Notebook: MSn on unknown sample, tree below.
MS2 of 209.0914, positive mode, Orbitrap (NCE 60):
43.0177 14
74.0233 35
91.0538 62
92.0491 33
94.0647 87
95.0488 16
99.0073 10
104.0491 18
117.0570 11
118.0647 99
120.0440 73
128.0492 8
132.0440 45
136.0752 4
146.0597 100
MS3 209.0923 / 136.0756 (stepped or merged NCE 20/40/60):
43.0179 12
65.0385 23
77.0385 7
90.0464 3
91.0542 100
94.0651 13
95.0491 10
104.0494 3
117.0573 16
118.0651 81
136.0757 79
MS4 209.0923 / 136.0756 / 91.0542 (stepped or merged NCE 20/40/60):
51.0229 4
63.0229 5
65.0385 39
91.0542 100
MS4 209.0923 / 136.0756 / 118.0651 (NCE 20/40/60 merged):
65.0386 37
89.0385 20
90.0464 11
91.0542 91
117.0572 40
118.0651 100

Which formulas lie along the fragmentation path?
C10H13N2O3+, minus C2H3NO2 gives C8H10NO+, minus CH3NO gives C7H7+
C10H13N2O3+, minus C2H3NO2 gives C8H10NO+, minus H2O gives C8H8N+
1. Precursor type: [M+H]+
2. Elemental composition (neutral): C10H12N2O3
3. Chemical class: Organooxygen compounds / Carbonyl compounds
4. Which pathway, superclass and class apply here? Amino acids and Peptides / Small peptides / Aminoacids
5. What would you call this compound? kynurenine
6. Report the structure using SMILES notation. Nc1ccccc1C(=O)CC(N)C(=O)O
